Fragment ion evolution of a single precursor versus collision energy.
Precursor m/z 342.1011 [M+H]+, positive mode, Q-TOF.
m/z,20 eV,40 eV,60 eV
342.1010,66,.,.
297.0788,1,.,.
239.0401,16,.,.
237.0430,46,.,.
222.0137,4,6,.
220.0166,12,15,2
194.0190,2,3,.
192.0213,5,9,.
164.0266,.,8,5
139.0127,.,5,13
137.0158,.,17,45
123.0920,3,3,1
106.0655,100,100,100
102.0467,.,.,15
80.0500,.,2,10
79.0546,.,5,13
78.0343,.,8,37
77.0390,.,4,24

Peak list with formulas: 237.0430 C11H10ClN2O2+; 220.0166 C11H7ClNO2+; 106.0655 C7H8N+; 79.0546 C6H7+; 78.0343 C5H4N+; 77.0390 C6H5+
Write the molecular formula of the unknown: C18H16ClN3O2
What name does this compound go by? 2-[2-(4-chlorophenyl)-1,3-oxazol-4-yl]-N-[1-(pyridin-3-yl)ethyl]acetamide
Proposed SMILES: CC(NC(=O)Cc1coc(-c2ccc(Cl)cc2)n1)c1cccnc1
